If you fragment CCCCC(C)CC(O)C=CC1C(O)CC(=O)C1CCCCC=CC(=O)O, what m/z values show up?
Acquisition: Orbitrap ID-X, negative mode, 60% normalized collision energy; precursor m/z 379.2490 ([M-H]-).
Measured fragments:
57.0342 (94), 80.0264 (79), 85.0292 (50), 95.0499 (45), 106.0420 (999), 107.0498 (111), 109.0655 (184), 119.0499 (123), 121.0655 (168), 131.0499 (149), 135.0812 (66), 145.0656 (171), 159.0812 (105), 161.0968 (75), 171.1177 (43), 187.1124 (53), 189.1280 (231), 213.1277 (124), 214.1359 (42), 299.2368 (45)
